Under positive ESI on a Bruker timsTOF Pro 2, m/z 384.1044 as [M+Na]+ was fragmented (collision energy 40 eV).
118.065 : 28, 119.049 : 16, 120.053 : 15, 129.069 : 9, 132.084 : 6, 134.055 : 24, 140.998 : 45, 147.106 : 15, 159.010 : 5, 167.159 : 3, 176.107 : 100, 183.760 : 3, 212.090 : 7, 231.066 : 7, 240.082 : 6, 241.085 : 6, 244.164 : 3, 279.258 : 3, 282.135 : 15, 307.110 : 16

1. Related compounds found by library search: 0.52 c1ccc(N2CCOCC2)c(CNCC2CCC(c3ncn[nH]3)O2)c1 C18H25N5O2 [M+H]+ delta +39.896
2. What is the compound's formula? C19H20FNO3S
3. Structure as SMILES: Cc1ccccc1C(=O)N(Cc1ccccc1F)C1CCS(=O)(=O)C1
